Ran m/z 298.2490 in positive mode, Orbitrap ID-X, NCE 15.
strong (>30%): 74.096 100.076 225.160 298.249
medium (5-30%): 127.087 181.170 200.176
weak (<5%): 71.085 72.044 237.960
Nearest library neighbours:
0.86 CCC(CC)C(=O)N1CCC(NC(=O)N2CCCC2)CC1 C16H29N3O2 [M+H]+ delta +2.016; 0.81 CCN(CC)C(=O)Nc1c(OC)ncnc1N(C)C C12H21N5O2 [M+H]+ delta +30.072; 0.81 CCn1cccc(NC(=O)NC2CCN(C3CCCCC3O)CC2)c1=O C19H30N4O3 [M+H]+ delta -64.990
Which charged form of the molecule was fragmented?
[M+H]+
So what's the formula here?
C16H31N3O2
For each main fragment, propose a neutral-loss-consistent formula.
225.160 C12H21N2O2+, 200.176 C10H22N3O+, 127.087 C6H11N2O+, 100.076 C5H10NO+, 74.096 C4H12N+
Suggested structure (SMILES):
CCC(CC)C(=O)N1CCC(NC(=O)N(CC)CC)CC1
